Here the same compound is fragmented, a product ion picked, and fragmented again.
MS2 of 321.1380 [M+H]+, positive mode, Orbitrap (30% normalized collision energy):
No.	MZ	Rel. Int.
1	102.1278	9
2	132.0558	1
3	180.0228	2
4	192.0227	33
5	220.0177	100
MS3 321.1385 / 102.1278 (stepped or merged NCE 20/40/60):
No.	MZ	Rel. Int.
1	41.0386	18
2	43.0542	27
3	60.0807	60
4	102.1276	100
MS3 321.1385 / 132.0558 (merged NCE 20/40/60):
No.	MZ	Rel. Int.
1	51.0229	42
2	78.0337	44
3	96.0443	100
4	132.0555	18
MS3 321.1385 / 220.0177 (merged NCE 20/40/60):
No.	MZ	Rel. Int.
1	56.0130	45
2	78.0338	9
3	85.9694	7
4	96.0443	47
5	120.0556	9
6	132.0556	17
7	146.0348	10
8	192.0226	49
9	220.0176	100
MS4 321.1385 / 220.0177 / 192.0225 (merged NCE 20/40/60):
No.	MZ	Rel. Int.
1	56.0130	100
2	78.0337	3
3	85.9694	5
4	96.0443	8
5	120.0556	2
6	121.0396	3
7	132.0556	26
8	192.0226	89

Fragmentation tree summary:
C15H21N4O2S+, minus C9H5N3O2S gives C6H16N+
C15H21N4O2S+, minus C6H15N gives C9H6N3O2S+, minus CO gives C8H6N3OS+
Empirical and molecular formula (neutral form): C15H20N4O2S
Enter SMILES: CC(C)N(C(=O)CSc1nc(=O)n2ccccc2n1)C(C)C
